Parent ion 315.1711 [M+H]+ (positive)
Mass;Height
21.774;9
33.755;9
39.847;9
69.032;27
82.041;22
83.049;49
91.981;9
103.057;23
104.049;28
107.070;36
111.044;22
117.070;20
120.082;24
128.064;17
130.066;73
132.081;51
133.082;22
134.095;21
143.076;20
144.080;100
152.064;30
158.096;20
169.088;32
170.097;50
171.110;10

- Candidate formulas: C18H22N2O3 (+2.5 ppm), C17H27ClO3 (-3.3 ppm), C8H20F2N8O3 (+3.8 ppm); 35 CHNOPSFCl formulas within 10 ppm
- What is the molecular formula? C18H22N2O3
- Elucidated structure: CC(NCc1ccc(CO)o1)c1cccc(N2CCCC2=O)c1
- MS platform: Bruker timsTOF Pro 2
- Collision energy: 60 eV
- Collision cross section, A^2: 245.8
